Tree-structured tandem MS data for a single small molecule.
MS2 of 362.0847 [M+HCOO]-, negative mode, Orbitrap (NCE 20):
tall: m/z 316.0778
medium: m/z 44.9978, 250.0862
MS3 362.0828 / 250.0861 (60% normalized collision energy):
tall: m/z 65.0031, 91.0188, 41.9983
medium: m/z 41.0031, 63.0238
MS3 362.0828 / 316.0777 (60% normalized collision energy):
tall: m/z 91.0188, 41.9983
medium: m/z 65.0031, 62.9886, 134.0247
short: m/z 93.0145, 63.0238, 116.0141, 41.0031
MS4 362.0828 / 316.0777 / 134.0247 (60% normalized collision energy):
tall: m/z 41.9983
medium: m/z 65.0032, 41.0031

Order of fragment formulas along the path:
C18H14F2NO5-, minus C2H2F2O3 gives C16H12NO2-
C18H14F2NO5-, minus CH2O2 gives C17H12F2NO3-, minus C10H8F2O gives C7H4NO2-
Empirical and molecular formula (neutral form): C17H13F2NO3. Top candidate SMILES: O=C(NC1Cc2ccccc2C1)c1ccc2c(c1)OC(F)(F)O2.
